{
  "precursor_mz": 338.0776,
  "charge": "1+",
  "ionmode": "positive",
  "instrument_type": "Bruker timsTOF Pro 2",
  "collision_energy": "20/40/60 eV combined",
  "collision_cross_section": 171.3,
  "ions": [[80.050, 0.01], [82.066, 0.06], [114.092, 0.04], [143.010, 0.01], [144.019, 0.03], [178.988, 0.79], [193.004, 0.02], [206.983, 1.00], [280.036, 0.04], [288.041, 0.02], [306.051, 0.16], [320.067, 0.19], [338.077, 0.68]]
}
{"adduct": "[M+H]+", "precursor_ion": "C14H16ClF3NO3+", "formula": "C14H15ClF3NO3", "smiles": "COC1CC(CO)N(C(=O)c2cc(Cl)cc(C(F)(F)F)c2)C1"}
